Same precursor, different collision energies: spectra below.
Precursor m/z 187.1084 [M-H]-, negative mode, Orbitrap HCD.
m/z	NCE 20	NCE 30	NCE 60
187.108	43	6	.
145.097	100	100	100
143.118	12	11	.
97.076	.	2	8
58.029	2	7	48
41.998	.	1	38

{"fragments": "145.097 C6H13N2O2-; 143.118 C7H15N2O-; 58.029 C2H4NO-; 41.998 CNO-", "formula": "C8H16N2O3", "class": "Carboxylic acids and derivatives", "name": "(2S)-2-acetamido-6-azaniumylhexanoate", "smiles": "CC(=O)NC(CCCCN)C(=O)O"}
